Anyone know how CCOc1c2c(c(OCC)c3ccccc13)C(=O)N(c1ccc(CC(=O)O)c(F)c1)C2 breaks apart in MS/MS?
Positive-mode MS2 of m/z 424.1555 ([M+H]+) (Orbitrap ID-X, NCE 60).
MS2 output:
Peak m/z  Int. (%)
-------------------
105.033   10
123.024   18
124.056   45
133.029   9
143.049   14
159.044   100
169.054   18
171.044   39
180.046   37
185.060   8
186.068   11
187.039   11
200.083   8
292.079   64
320.073   32
338.084   17
366.079   26
